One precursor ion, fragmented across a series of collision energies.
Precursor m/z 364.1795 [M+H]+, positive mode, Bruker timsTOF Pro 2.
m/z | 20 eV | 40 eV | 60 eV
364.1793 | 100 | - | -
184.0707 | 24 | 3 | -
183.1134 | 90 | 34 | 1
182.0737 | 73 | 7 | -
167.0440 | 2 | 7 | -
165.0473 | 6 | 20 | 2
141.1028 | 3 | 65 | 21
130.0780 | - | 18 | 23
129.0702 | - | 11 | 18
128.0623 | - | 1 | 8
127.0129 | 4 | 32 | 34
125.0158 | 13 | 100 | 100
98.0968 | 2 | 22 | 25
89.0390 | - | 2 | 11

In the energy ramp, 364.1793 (C19H27ClN3O2+) starts as the base peak and 125.0158 (C7H6Cl+) ends as it.
1. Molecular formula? C19H26ClN3O2
2. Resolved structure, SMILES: C1(CNC(=O)N2CC(Cc3ccccc3Cl)C2)CCN(C(C)=O)CC1
